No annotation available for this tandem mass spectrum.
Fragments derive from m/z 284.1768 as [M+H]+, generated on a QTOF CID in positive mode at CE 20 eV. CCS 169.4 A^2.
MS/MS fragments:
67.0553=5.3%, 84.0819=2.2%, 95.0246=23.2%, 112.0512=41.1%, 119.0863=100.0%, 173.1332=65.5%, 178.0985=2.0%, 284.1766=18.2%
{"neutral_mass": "283.1685", "fragments": "173.1332 C13H17+; 119.0863 C9H11+; 112.0512 C4H6N3O+; 95.0246 C4H3N2O+; 67.0553 C5H7+", "formula": "C17H21N3O", "rdbe": "9", "groups": "amide; benzene ring; pyrazole", "smiles": "Cc1ccc(C2(CNC(=O)c3cc[nH]n3)CCC2)cc1C"}
